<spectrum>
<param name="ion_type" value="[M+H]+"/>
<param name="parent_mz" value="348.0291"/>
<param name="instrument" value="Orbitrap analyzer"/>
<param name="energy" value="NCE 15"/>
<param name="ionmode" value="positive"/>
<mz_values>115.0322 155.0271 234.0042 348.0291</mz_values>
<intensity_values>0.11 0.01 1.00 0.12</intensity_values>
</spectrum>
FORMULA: C15H13N3OS3
PRECURSOR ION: C15H14N3OS3+
SMILES: Cc1csc(NC(=O)CSc2nc(-c3ccccc3)cs2)n1
